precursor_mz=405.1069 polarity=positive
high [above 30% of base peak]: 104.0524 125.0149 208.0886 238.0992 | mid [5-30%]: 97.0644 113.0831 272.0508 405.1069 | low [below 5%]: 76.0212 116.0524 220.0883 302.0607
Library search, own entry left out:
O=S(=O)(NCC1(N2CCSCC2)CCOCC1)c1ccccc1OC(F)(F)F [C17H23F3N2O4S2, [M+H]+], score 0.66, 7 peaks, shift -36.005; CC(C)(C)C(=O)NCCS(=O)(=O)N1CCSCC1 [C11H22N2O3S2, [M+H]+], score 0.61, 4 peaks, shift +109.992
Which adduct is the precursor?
[M+H]+
Calc. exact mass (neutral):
404.0995
Neutral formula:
C17H25ClN2O3S2
Q: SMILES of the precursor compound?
S(=O)(=O)(Cc1ccccc1Cl)NCC1(N2CCSCC2)CCOCC1
Which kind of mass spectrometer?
Orbitrap ID-X
Energy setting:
NCE 30
